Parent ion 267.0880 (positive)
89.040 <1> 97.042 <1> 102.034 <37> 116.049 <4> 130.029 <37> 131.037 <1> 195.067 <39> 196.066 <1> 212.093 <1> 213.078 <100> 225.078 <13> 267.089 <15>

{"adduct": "[M+H-NH3]+", "neutral_mass": "283.1069", "formula": "C14H13N5O2", "fragments": "213.078 C11H9N4O+, 195.067 C11H7N4+, 102.034 C7H4N+", "smiles": "N#Cc1ccc(C(=O)Nc2ccn(CCC(N)=O)n2)cc1", "instrument": "Bruker timsTOF Pro 2", "collision_energy": "20/40/60 eV combined", "ccs": "164.3"}
